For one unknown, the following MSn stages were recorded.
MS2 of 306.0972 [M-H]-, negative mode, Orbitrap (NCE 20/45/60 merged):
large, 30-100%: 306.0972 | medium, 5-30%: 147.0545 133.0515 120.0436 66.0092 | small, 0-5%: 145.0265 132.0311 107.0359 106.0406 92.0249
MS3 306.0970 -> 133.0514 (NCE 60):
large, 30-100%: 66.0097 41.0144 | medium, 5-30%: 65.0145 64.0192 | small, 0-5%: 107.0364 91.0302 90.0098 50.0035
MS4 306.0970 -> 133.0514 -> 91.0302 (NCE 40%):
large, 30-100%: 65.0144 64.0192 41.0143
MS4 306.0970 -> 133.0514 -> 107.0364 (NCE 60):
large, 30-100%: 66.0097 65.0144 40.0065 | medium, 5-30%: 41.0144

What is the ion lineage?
C14H11F3N5- -(C8H6F3N)-> C6H5N4- -(CH2N2)-> C5H3N2-
C14H11F3N5- -(C8H6F3N)-> C6H5N4- -(C2H2)-> C4H3N4-
1. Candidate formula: C14H12F3N5
2. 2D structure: Cc1cc(NCc2ccc(C(F)(F)F)cc2)n2ncnc2n1
